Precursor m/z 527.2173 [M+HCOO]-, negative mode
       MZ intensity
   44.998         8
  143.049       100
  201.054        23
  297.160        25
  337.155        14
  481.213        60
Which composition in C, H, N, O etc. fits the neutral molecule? C30H30N2O4. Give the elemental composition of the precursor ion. C31H31N2O6-. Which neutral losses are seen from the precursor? CH2O2 (formic acid from the adduct) to 481.213. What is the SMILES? O=C(COc1ccc2ccccc2c1)NC1CCCCC1NC(=O)COc1ccc2ccccc2c1. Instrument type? Orbitrap ID-X. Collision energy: NCE 20%.
